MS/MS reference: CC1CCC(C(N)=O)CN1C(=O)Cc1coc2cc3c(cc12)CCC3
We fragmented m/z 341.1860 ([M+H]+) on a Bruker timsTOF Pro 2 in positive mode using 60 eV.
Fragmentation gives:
strong (>30%): 115.0550 [C9H7+] 128.0628 [C10H8+] 171.0812 [C12H11O+]
medium (5-30%): 81.0701 [C6H9+] 98.0971 [C6H12N+] 114.0917 [C6H12NO+] 126.0923 [C7H12NO+] 143.0862 [C11H11+]
Collision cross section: 185.5
